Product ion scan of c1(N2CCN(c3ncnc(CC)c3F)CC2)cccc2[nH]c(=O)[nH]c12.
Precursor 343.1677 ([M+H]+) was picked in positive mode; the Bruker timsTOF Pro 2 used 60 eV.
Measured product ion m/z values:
mz_values = [104.0500,121.0406,125.0520,126.0595,131.0615,133.0674,134.0485,141.0831,148.0879,153.0709,168.0939]
intensity_values = [17.9,19.5,30.4,52.3,32.9,36.6,42.7,54.9,19.8,100.0,86.8]
annotation = ["","","C6H6FN2+","C6H7FN2+","","","","","","","C8H11FN3+"]
CCS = 187.6
